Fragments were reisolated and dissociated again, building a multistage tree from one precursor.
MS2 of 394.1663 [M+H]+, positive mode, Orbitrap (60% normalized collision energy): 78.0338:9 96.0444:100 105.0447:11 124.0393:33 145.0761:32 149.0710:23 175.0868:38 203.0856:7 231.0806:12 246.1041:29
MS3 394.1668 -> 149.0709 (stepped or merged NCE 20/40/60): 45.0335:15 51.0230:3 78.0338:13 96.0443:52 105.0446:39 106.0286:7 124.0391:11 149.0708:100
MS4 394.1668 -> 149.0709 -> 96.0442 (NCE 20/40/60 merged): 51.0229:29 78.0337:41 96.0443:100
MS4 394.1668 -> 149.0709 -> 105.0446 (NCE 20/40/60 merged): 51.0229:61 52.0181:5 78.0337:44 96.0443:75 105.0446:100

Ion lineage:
C21H21FN5O2+ -(C13H12FN3O)-> C8H9N2O+ -(C3H3N)-> C5H6NO+
C21H21FN5O2+ -(C13H12FN3O)-> C8H9N2O+ -(C2H4O)-> C6H5N2+
Q: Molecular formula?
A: C21H20FN5O2
Q: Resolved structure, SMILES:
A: COc1ccc(-c2ncnc(N3CCN(C(=O)c4ccccn4)CC3)c2F)cc1
